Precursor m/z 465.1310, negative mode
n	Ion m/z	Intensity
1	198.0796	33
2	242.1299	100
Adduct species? [M+Cl]-
Determine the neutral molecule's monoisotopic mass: 430.1617
Possible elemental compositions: C22H21F3N4O2 (-0.1 ppm), C19H37Cl2O2PS (-3.0 ppm), C16H26N6O6S (-4.3 ppm); 95 CHNOPSFCl formulas within 5 ppm
Which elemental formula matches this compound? C22H21F3N4O2
Structural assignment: Cc1cccc(C2=NC3(CCN(C(=O)Nc4ccccc4C(F)(F)F)CC3)NC2=O)c1
MS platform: Orbitrap ID-X
CE: NCE 60
